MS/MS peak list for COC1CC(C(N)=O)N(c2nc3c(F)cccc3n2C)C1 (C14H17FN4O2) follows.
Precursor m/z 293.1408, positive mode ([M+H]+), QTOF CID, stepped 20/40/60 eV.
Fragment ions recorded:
peakList:
- [149.0514, 6, "C8H6FN2+"]
- [150.0587, 4, "C8H7FN2+"]
- [174.0590, 6, "C10H7FN2+"]
- [175.0586, 4]
- [189.0778, 4]
- [190.0782, 5, "C10H9FN3+"]
- [201.0700, 21]
- [204.0935, 7, "C11H11FN3+"]
- [216.0938, 62, "C12H11FN3+"]
- [248.1200, 100, "C13H15FN3O+"]
- [276.1147, 17, "C14H15FN3O2+"]
- [293.1411, 18, "C14H18FN4O2+"]
